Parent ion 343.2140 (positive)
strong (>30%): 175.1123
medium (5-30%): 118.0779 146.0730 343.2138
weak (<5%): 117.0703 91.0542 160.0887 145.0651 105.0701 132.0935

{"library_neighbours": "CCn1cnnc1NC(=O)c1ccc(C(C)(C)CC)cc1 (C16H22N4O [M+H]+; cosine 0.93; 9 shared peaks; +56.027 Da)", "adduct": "[M+H]+", "neutral_mass": "342.2056", "formula": "C19H26N4O2", "precursor_ion": "C19H27N4O2+", "smiles": "CCC(C)(C)c1ccc(C(=O)N2CCC(c3nc(=O)[nH][nH]3)CC2)cc1", "name": "5-{1-[4-(2-methylbutan-2-yl)benzoyl]piperidin-4-yl}-2,3-dihydro-1H-1,2,4-triazol-3-one", "instrument": "Bruker timsTOF Pro 2", "collision_energy": "stepped 20/40/60 eV", "ccs": "195.6"}
